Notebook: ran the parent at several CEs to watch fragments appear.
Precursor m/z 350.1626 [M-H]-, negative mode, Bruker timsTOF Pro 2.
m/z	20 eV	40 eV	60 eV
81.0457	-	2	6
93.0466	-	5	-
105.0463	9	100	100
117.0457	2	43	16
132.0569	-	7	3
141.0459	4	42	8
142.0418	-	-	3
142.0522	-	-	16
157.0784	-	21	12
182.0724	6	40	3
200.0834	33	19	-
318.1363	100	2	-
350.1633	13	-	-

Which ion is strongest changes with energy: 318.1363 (C18H16N5O-) at the low end, 105.0463 (C6H5N2-) at the high end.
For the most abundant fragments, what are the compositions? 318.1363 C18H16N5O-, 200.0834 C11H10N3O-, 182.0724 C11H8N3-, 157.0784 C10H9N2-, 141.0459 C9H5N2-, 117.0457 C7H5N2-, 105.0463 C6H5N2-
Formula: C19H21N5O2
Structure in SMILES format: c1(C2CC(OC)CN2C(=O)c2ccc(-n3nccc3C)cc2)ncc[nH]1
Record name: 1-{4-[(4R)-2-(1H-imidazol-2-yl)-4-methoxypyrrolidine-1-carbonyl]phenyl}-5-methyl-1H-pyrazole
